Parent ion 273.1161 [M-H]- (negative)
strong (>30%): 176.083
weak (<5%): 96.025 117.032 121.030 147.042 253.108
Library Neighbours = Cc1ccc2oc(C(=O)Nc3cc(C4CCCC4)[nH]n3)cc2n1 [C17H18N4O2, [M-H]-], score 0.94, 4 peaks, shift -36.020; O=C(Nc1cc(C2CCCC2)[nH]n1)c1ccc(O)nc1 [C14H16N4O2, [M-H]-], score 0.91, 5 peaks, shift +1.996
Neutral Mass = 274.1230
Formula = C14H15FN4O
Smiles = O=C(Nc1cc(C2CCCC2)[nH]n1)c1ncccc1F
Name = N-(5-cyclopentyl-1H-pyrazol-3-yl)-3-fluoropyridine-2-carboxamide
Instrument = Bruker timsTOF Pro 2
Collision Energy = 40 eV
Ccs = 170.5
